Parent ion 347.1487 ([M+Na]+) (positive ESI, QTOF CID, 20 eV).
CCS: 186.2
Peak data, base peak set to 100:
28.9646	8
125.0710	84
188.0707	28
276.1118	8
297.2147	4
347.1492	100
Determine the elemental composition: C18H20N4O2. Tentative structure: Cc1ccccc1C(=O)NC1CCN(C(=O)c2cncnc2)CC1.
